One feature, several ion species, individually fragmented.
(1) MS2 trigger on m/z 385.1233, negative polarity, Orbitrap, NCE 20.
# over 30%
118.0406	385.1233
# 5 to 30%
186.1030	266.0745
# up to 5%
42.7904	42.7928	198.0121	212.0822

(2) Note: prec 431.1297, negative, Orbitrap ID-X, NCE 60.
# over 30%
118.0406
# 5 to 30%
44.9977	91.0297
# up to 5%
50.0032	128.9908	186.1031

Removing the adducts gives 386.1306 from 385.1233 as [M-H]-, 386.1315 from 431.1297 as [M+HCOO]-.
formula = C20H20ClFN4O
fragments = from the [M-H]- precursor, 212.0822 C12H10N3O-; 186.1030 C11H12N3-; 118.0406 C6H4N3-
smiles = CC(NC(=O)C1CCN(c2ccc(C#N)cn2)CC1)c1ccc(Cl)c(F)c1
